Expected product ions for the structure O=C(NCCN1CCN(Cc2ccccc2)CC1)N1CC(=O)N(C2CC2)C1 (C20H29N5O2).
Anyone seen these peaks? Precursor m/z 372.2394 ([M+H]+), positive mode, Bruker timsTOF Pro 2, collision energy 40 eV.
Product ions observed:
S (over 30%)	91.054, 99.055, 196.109
M (5 to 30%)	127.050, 154.098, 246.161
W (up to 5%)	84.068, 113.071, 177.139
CCS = 203.0
